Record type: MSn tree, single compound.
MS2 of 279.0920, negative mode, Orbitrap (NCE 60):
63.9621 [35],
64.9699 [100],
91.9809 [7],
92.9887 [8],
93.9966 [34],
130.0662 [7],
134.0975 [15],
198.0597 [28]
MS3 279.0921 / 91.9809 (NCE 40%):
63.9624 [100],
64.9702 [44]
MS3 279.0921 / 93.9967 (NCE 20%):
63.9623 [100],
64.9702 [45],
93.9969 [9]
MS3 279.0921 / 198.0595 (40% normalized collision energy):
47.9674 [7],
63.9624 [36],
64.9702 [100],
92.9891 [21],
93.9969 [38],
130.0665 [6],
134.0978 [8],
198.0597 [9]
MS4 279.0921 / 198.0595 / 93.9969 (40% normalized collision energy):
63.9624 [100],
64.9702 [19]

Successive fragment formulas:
C12H15N4O2S-, minus C11H13N3 gives CH2NO2S-
C12H15N4O2S-, minus C11H11N3 gives CH4NO2S-
C12H15N4O2S-, minus C3H3N3 gives C9H12NO2S-, minus C8H8 gives CH4NO2S-
Adduct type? [M-H]-. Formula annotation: C12H16N4O2S. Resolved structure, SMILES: Cc1ccc(S(=O)(=O)N(C)Cc2ncn[nH]2)c(C)c1.
